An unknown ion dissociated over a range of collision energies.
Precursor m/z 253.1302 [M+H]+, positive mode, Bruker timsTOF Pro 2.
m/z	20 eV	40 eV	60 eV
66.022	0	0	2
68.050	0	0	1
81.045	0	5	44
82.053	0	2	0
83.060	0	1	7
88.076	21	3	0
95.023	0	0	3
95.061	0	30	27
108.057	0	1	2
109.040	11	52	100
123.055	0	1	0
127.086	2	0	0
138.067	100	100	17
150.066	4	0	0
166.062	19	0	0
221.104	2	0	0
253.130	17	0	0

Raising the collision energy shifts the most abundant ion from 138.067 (C6H8N3O+) to 109.040 (C5H5N2O+).
What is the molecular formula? C11H16N4O3. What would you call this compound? 3-(2-methoxyethyl)-1-(1-methyl-1H-pyrazole-5-carbonyl)imidazolidin-4-one. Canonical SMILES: COCCN1CN(C(=O)c2ccnn2C)CC1=O.
